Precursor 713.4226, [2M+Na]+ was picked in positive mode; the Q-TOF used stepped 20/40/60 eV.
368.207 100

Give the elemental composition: C18H27N5O2. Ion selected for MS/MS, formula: C36H54N10NaO4+.
